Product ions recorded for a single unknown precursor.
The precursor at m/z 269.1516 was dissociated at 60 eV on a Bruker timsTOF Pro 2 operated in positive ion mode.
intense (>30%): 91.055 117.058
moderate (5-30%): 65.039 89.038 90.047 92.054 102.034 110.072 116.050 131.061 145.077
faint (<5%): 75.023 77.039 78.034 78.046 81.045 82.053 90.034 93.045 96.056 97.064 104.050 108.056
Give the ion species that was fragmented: [M+H]+
Empirical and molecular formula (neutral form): C14H16N6
Report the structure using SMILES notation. Cc1cc(CNc2ccn(C)n2)ccc1-n1cncn1
